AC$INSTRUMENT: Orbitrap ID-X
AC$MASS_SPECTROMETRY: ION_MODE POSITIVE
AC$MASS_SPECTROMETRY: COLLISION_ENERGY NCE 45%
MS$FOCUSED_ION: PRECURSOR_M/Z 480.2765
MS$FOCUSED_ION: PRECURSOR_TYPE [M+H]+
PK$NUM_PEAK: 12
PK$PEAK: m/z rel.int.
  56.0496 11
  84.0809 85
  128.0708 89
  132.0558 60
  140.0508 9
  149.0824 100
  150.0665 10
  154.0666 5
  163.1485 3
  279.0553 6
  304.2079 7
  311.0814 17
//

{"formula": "C27H34FN5O2", "smiles": "CN1C(=O)C(F)=CC2(C)C3CCC4(C)C(C(=O)NCc5nc6ncccc6[nH]5)CCC4C3CCC12"}
